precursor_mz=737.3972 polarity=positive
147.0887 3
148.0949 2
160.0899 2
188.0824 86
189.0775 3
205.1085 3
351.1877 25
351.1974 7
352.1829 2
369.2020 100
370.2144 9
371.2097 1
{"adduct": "[2M+H]+", "formula": "C19H24N6O2", "rdbe": "11", "groups": "amide; alcohol; benzene ring; imidazole; pyrazole", "smiles": "CN(C)c1nc2cc(C(=O)NC3CC(Cn4cccn4)CC3O)ccc2[nH]1", "instrument": "Bruker timsTOF Pro 2", "collision_energy": "stepped 20/40/60 eV", "ccs": "268.0"}
